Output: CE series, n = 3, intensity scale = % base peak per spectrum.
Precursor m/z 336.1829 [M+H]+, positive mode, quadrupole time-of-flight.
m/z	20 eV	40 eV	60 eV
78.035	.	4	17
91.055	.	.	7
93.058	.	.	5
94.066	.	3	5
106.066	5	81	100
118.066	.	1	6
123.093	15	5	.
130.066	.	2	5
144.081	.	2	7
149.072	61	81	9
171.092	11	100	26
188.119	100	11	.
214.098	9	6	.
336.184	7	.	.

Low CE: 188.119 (C11H14N3+) most intense. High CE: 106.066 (C7H8N+) most intense.
Elemental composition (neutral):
C19H21N5O
SMILES:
N(CCc1ccn(-c2ccccc2)n1)C(=O)NCCc1ccccn1
